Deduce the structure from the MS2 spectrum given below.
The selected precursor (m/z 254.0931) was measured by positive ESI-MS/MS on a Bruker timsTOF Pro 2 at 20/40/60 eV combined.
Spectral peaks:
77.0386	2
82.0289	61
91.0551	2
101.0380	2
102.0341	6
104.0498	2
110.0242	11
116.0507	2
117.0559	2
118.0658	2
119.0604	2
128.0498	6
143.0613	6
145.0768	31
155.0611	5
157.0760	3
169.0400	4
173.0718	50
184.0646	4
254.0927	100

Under [M+H-CH3OH]+, neutral M equals 254.0931 + 31.0189 = 285.1120 Da.
Exam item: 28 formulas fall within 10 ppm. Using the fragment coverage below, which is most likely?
C12H16FN3O4 -1.6 ppm, 94%
C15H15N3O3 +2.4 ppm, 98%
C9H16N7O2P +6.1 ppm, 93%
C8H12FN9O2 +7.9 ppm, 93%
Formula C15H15N3O3 matches the most product ion signal (+2.4 ppm, 10 rings plus double bonds).
Product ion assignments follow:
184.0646 C11H8N2O+, loss of C3H4NO
173.0718 C10H9N2O+, loss of C4H3NO
155.0611 C10H7N2+, loss of C4H5NO2
145.0768 C9H9N2+, loss of C5H3NO2
143.0613 C9H7N2+, loss of C5H5NO2
128.0498 C9H6N+, loss of C5H6N2O2
110.0242 C5H4NO2+, loss of C9H8N2
102.0341 C7H4N+, loss of C7H8N2O2
82.0289 C4H4NO+, loss of C10H8N2O
Putative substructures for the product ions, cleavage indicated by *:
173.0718 *N(CCOC)c1ccc(C#N)cc1
145.0768 *CCN(*)c1ccc(C#N)cc1
143.0613 *CCN(*)c1ccc(C#N)cc1
110.0242 *C(=O)c1cc(C)no1
Spectrum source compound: COCCN(C(=O)c1cc(C)no1)c1ccc(C#N)cc1, C15H15N3O3.
